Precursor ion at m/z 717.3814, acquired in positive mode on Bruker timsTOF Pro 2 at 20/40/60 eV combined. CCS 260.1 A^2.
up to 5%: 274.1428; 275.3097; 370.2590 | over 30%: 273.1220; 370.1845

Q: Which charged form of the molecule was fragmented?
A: [2M+Na]+
Q: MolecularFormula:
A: C17H25N5O3
Q: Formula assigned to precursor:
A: C34H50N10NaO6+
Q: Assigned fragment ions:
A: 370.1845 C17H25N5NaO3+; 273.1220 C13H18N2NaO3+
Q: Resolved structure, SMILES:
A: CN(Cc1ccco1)C(=O)CN1CCCC(O)(Cc2nncn2C)C1
